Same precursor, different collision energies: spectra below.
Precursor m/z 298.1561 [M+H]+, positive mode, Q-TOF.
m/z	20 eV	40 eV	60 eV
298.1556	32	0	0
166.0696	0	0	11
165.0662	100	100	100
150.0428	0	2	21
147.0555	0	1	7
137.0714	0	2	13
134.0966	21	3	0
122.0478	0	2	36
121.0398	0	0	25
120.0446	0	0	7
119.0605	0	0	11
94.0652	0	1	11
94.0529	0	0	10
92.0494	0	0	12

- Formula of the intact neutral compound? C17H19N3O2
- Deduced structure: Cc1cc(=O)n(C)cc1NC(=O)N1CCc2ccccc2C1
- Give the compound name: N-(1,4-dimethyl-6-oxo-1,6-dihydropyridin-3-yl)-1,2,3,4-tetrahydroisoquinoline-2-carboxamide
